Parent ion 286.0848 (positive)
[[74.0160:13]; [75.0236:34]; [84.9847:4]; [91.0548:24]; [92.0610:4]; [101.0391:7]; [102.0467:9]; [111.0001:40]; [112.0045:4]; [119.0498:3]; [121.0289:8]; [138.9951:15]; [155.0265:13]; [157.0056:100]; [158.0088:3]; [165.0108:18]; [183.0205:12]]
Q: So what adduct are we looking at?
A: [M+H]+
Q: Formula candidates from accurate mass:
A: C13H16ClNO4 (+2.6 ppm), C12H16NO5P (+3.2 ppm), C9H14F3N3O2S (+5.8 ppm), C13H17Cl2N3 (-8.5 ppm); 37 CHNOPSFCl formulas within 10 ppm
Q: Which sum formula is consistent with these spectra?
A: C13H16ClNO4
Q: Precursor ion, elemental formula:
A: C13H17ClNO4+
Q: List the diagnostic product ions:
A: 91.0548 = benzyl/tropylium
Q: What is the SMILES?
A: CC(C(=O)O)N(C)Cc1cc(Cl)c2c(c1)OCCO2
Q: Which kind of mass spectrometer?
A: Bruker timsTOF Pro 2
Q: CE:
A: 60 eV
Q: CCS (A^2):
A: 164.2
